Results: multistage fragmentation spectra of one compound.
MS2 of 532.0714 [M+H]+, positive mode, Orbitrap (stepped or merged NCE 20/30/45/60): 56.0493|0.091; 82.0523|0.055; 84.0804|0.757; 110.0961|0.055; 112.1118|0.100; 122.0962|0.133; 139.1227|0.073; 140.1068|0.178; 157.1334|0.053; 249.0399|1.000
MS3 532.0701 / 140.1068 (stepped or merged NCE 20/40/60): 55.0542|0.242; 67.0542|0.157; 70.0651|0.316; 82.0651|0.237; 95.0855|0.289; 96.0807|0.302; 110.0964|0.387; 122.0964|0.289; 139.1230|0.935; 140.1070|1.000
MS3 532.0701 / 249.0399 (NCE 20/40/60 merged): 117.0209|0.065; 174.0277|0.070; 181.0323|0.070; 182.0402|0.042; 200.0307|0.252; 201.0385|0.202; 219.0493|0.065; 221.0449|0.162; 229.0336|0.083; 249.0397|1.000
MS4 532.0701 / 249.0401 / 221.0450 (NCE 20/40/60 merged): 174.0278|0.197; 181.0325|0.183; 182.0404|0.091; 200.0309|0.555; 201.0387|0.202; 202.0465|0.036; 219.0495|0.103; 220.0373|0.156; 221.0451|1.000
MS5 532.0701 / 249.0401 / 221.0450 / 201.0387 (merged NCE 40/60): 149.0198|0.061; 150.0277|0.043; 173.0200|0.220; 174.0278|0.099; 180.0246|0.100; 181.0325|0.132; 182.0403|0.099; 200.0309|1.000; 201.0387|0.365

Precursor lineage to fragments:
C21H22F3IN3O2+, minus C13H8F3IN2O gives C8H14NO+
C21H22F3IN3O2+, minus C8H16IN2O gives C13H6F3NO+, minus CO gives C12H6F3N+, minus FH gives C12H5F2N+
{"formula": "C21H21F3IN3O2", "name": "Cobimetinib", "smiles": "O=C(c1ccc(F)c(F)c1Nc1ccc(I)cc1F)N1CC(O)(C2CCCCN2)C1"}
